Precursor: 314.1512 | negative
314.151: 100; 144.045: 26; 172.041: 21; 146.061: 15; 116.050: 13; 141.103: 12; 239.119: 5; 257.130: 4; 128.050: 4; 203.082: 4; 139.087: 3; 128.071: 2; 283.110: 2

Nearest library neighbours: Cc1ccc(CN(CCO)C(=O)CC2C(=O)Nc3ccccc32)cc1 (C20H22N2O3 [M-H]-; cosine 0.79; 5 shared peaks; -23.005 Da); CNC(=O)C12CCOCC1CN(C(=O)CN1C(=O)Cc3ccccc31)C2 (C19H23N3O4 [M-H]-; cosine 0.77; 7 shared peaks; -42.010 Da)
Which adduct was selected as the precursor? [M-H]-
Neutral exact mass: 315.1583
Formula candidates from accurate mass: C17H21N3O3 (+0.6 ppm), C12H22ClN7O (+3.3 ppm), C14H28ClF2NS (-4.5 ppm); 34 CHNOPSFCl formulas within 10 ppm
What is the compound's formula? C17H21N3O3
Can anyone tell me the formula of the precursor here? C17H20N3O3-
Formula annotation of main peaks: 257.130 C15H17N2O2-; 239.119 C15H15N2O-; 172.041 C10H6NO2-; 146.061 C9H8NO-; 144.045 C9H6NO-; 141.103 C7H13N2O-; 128.050 C9H6N-; 116.050 C8H6N-
Key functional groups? amide, lactam, benzene ring, piperidine
Translate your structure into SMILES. CNC(=O)C1CCCCN1C(=O)CC1C(=O)Nc2ccccc21
MS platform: Bruker timsTOF Pro 2
Which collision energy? 20/40/60 eV combined
Collision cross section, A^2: 173.2
